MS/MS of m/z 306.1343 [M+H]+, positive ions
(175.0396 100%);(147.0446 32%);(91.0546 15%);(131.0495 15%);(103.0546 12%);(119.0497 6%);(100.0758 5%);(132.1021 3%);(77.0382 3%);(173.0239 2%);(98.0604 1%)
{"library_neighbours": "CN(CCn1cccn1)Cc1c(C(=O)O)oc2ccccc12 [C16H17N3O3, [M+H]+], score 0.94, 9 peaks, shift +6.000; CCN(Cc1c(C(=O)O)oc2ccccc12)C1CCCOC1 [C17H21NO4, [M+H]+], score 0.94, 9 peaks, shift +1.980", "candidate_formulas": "C17H15N5O (-2.1 ppm), C16H19NO5 (+2.3 ppm), C9H16FN7O4 (+7.4 ppm), C16H20ClN3O (-8.1 ppm), C13H23NO5S (-8.8 ppm); 29 CHNOPSFCl formulas within 10 ppm", "formula": "C16H19NO5", "fragments": "175.0396 C10H7O3+, 147.0446 C9H7O2+, 131.0495 C9H7O+, 103.0546 C8H7+, 91.0546 C7H7+", "diagnostic_ions": "100.0758 = methylene-morpholinium; 77.0382 = phenyl", "groups": "carboxylic acid, methoxy, tertiary amine, benzene ring, morpholine, furan", "smiles": "COCC1COCCN1Cc1c(C(=O)O)oc2ccccc12", "instrument": "Bruker timsTOF Pro 2", "collision_energy": "40 eV", "ccs": "165.2"}
